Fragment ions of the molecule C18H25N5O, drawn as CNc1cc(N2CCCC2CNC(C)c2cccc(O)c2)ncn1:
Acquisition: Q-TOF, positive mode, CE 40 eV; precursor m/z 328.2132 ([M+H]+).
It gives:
77.0391 (3), 81.0450 (2), 91.0548 (2), 93.0702 (4), 103.0546 (4), 121.0651 (22), 137.0826 (4), 153.0714 (4), 163.0983 (6), 191.1298 (100), 208.1564 (5)
Collision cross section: 180.3
